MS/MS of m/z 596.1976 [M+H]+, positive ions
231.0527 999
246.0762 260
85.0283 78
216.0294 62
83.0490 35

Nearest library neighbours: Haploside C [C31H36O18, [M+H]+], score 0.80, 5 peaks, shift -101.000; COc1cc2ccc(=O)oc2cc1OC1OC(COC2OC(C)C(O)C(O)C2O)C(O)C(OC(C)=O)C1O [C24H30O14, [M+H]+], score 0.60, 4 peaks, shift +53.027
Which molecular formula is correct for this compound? C27H33NO14
Annotated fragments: 246.0762 C13H12NO4+; 231.0527 C12H9NO4+; 85.0283 C4H5O2+
Is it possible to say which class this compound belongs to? Organic oxygen compounds > Organooxygen compounds > Carbohydrates and carbohydrate conjugates
Functional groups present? ester, alcohol, methoxy, glycoside, benzene ring, pyridine, furan
Structural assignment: COc1c2ccoc2nc2c(OC)c(OC3OC(C)C(O)C(OC4OC(CO)C(O)C(O)C4O)C3OC(C)=O)ccc12
Common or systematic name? Haplosidine
MS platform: Orbitrap ID-X
Collision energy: NCE 60
